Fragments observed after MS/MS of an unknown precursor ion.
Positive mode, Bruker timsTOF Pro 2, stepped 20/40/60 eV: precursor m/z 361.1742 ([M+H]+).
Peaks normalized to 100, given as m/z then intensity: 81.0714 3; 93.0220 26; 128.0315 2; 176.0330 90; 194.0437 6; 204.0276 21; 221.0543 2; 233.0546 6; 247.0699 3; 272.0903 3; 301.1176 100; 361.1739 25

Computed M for [M+H]+: 361.1742 - 1.0073 = 360.1669
Elemental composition C17H23F3N2O3 (+2.3 ppm, RDBE 6), picked from 69 formulas within 10 ppm.
So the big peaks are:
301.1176 C14H16F3N2O2+, loss of C3H8O
233.0546 C9H8F3N2O2+, loss of C8H16O
204.0276 C8H5F3NO2+, loss of C9H19NO
176.0330 C7H5F3NO+, loss of C10H19NO2
81.0714 C6H9+, loss of C11H15F3N2O3
Rough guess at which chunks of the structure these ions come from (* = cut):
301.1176 *C1CCCN(C(=O)c2cccc(OCC(F)(F)F)n2)CC1
204.0276 *C(=O)c1cccc(OCC(F)(F)F)n1
176.0330 *c1cccc(OCC(F)(F)F)n1
Formula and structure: C17H23F3N2O3; CCCOC1CCCN(C(=O)c2cccc(OCC(F)(F)F)n2)CC1
Caveat: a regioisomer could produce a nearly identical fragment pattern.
